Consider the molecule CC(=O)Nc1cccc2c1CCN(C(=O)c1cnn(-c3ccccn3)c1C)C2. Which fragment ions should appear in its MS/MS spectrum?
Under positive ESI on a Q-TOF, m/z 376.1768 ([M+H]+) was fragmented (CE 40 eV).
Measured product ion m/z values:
mass/charge    Intensity      Ion
============================================
186.0670       100            C10H8N3O+
132.0813       16             C9H10N+
145.0401       6              C8H5N2O+
174.0920       5              C11H12NO+
78.0338        4              C5H4N+
